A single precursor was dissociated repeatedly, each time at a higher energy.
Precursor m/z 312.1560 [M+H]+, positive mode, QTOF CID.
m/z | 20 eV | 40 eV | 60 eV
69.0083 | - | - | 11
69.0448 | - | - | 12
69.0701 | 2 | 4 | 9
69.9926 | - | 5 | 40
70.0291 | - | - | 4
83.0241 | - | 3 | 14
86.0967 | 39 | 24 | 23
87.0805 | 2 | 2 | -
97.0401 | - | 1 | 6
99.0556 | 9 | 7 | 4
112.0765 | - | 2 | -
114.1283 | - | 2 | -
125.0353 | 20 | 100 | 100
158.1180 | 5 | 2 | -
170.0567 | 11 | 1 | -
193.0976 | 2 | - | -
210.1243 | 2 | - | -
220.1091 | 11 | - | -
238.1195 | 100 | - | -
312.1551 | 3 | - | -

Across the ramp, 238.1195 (C11H16N3O3+) is the base peak at the low end and 125.0353 (C5H5N2O2+) at the high end.
Fragments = 238.1195 C11H16N3O3+; 220.1091 C11H14N3O2+; 170.0567 C6H8N3O3+; 125.0353 C5H5N2O2+; 86.0967 C5H12N+; 83.0241 C3H3N2O+; 69.9926 C2NO2+; 69.0448 C3H5N2+
Formula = C14H21N3O5
Smiles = CCOC(=O)C(C)(NC(=O)C(=O)Nc1cc(C)on1)C(C)C
